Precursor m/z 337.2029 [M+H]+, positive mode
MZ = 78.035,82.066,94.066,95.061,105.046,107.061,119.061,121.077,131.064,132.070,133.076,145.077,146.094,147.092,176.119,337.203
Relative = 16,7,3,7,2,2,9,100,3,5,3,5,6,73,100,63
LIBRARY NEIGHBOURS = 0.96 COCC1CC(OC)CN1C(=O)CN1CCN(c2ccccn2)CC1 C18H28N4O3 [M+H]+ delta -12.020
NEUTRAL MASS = 336.1950
FORMULA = C20H24N4O
PRECURSOR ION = C20H25N4O+
FRAGMENTS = 176.119 C10H14N3+; 147.092 C9H11N2+; 132.070 C8H8N2+; 121.077 C7H9N2+; 119.061 C7H7N2+; 95.061 C5H7N2+; 82.066 C5H8N+; 78.035 C5H4N+
RDBE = 11
NAME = 2-[4-(pyridin-2-yl)piperazin-1-yl]-1-(1,2,3,4-tetrahydroquinolin-1-yl)ethan-1-one
SMILES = O=C(CN1CCN(c2ccccn2)CC1)N1CCCc2ccccc21
INSTRUMENT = Bruker timsTOF Pro 2
COLLISION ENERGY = 20/40/60 eV combined
CCS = 186.5
